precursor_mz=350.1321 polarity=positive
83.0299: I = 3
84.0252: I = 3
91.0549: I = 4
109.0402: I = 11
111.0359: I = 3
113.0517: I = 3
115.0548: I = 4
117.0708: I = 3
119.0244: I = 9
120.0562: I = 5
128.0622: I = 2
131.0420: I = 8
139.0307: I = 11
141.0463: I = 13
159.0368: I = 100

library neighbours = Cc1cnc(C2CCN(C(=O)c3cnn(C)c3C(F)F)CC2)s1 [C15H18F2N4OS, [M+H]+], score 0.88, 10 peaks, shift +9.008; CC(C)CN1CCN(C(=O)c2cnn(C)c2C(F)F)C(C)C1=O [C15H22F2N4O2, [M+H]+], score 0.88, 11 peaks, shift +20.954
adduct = [M+H]+
candidate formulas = C17H17F2N3O3 (+2.9 ppm), C13H26Cl2FNO4 (+7.3 ppm), C12H15F4N7O (-7.4 ppm), C14H19ClF3N5 (-9.4 ppm); 77 CHNOPSFCl formulas within 10 ppm
formula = C17H17F2N3O3
precursor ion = C17H18F2N3O3+
smiles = Cn1ncc(C(=O)N2CCC(C(=O)O)(c3ccccc3)C2)c1C(F)F
instrument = Bruker timsTOF Pro 2
collision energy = 60 eV
ccs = 177.6
